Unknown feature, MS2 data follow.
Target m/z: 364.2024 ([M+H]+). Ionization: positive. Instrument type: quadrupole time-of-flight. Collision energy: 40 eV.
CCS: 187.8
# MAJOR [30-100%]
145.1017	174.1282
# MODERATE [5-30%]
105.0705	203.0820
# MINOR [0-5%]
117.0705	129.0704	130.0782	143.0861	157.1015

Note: [M+H]+ assumed; M = 364.2024 - 1.0073 = 363.1951 Da.
Mass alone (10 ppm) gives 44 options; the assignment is C22H25N3O2, error +1.2 ppm, RDBE 12.
Fragments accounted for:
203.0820 C11H11N2O2+, loss of C11H15N
174.1282 C12H16N+, loss of C10H10N2O2
157.1015 C12H13+, loss of C10H13N3O2
145.1017 C11H13+, loss of C11H13N3O2
105.0705 C8H9+, loss of C14H17N3O2
It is 1-ethyl-2-{[3-(2-methylphenyl)pyrrolidin-1-yl]methyl}-1H-1,3-benzodiazole-5-carboxylic acid, C22H25N3O2; SMILES string CCn1c(CN2CCC(c3ccccc3C)C2)nc2cc(C(=O)O)ccc21.
